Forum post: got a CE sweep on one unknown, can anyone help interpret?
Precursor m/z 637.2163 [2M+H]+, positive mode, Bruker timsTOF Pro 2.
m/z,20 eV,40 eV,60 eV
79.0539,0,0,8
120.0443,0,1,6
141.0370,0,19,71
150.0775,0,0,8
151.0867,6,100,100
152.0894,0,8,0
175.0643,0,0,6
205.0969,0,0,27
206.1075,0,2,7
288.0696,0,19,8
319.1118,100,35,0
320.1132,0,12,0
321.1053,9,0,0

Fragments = 288.0696 C15H14NO3S+, 205.0969 C11H13N2O2+, 151.0867 C8H11N2O+, 141.0370 C7H9OS+
Formula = C16H18N2O3S
Smiles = CNC(=O)c1cccc(NC(=O)C(C)Sc2ccoc2C)c1
Name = N-methyl-3-{2-[(2-methylfuran-3-yl)sulfanyl]propanamido}benzamide
